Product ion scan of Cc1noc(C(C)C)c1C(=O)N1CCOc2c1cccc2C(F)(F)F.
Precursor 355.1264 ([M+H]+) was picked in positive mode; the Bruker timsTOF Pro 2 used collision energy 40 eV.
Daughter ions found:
mass/charge	Intensity	Ion
82.029	30	C4H4NO+
82.066	19	C5H8N+
96.081	11	C6H10N+
124.076	27	C7H10NO+
152.071	100	C8H10NO2+
174.053	34	C8H7F3N+
175.062	14	C10H9NO2+
182.042	14	C9H6F2NO+
202.048	34	C9H7F3NO+
203.055	22	C9H8F3NO+
240.064	11
244.058	29
Ion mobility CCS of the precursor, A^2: 175.6
